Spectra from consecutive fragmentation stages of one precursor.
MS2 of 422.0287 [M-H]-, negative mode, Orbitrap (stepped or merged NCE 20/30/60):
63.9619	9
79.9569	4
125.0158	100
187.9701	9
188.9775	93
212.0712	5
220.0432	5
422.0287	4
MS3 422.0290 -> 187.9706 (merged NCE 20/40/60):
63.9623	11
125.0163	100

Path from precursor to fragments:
C19H17ClNO4S2- -(C12H12NO2S)-> C7H5ClO2S-
1. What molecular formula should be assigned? C19H18ClNO4S2
2. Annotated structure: O=C(NCCc1cccs1)c1ccc(CS(=O)(=O)Cc2ccccc2Cl)o1
